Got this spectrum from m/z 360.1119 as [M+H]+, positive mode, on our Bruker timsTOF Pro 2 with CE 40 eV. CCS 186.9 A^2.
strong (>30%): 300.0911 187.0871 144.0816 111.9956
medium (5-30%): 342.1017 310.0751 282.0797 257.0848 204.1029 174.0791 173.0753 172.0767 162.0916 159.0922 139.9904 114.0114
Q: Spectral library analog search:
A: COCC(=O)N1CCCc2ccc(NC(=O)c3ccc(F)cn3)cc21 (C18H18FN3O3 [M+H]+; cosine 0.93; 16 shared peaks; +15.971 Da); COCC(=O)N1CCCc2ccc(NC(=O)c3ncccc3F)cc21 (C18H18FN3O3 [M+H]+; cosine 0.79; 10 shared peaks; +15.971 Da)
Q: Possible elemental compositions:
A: C18H18ClN3O3 (+2.7 ppm), C10H19ClF5N3O3 (+3.1 ppm), C11H15ClFN9O2 (+7.0 ppm), C13H16ClF2N7O (-7.4 ppm), C19H13N5O3 (+7.8 ppm); 92 CHNOPSFCl formulas within 10 ppm
Q: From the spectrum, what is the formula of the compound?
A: C18H18ClN3O3
Q: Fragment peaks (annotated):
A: 187.0871 C11H11N2O+, 144.0816 C10H10N+, 111.9956 C5H3ClN+
Q: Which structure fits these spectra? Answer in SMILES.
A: C1Cc2ccc(NC(=O)c3cc(Cl)ccn3)cc2N(C(=O)COC)C1
